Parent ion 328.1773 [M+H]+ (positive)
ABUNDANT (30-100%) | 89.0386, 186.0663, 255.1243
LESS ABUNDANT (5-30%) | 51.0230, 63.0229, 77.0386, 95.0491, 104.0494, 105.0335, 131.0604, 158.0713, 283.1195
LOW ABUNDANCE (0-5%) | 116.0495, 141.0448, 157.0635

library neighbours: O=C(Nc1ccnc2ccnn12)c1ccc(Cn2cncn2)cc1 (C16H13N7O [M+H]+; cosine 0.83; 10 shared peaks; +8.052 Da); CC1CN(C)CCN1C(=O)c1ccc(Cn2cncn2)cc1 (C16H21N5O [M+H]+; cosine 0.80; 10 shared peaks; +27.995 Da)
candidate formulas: C14H30FNO2S2 (-0.5 ppm), C11H27Cl2N7 (-1.5 ppm), C17H21N5O2 (+1.5 ppm), C14H22FN5O3 (-2.0 ppm), C14H25ClF3N3 (+3.4 ppm); 14 CHNOPSFCl formulas within 5 ppm
formula: C17H21N5O2
fragments: 283.1195 C15H15N4O2+, 255.1243 C14H15N4O+, 186.0663 C10H8N3O+, 158.0713 C9H8N3+, 105.0335 C7H5O+, 104.0494 C7H6N+, 89.0386 C7H5+, 51.0230 C4H3+
diagnostic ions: 105.0335 = benzoyl; 77.0386 = phenyl
rdbe: 10
smiles: CN(C)C(=O)C1CCCN1C(=O)c1ccc(Cn2cncn2)cc1
instrument: Orbitrap ID-X, MSn scans merged into one pseudo-MS2
collision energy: merged NCE 15/20/40/60
